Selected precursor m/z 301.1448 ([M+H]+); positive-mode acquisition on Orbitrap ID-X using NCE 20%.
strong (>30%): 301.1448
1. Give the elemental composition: C19H16N4
2. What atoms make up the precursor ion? C19H17N4+
